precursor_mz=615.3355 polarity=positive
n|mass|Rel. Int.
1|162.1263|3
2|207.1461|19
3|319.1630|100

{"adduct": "[2M+Na]+", "neutral_mass": "296.1736", "formula": "C15H24N2O4", "fragments": "319.1630 C15H24N2NaO4+; 207.1461 C10H20N2NaO+", "smiles": "NC(=O)CN(CCC1CCCCC1)C(=O)C1CC1C(=O)O", "instrument": "Bruker timsTOF Pro 2", "collision_energy": "stepped 20/40/60 eV", "ccs": "252.8"}
